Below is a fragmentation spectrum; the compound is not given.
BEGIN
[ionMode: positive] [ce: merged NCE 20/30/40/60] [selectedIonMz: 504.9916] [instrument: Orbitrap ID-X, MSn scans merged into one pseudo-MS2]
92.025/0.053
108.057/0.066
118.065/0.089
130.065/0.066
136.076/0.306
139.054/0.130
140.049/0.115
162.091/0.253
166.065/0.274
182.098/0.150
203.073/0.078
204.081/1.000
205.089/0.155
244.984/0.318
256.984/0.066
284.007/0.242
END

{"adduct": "[M+H]+", "formula": "C22H19Br2FN2O", "smiles": "COc1cccc(NCC(F)Cn2c3ccc(Br)cc3c3cc(Br)ccc32)c1", "name": "P7C3-A20"}
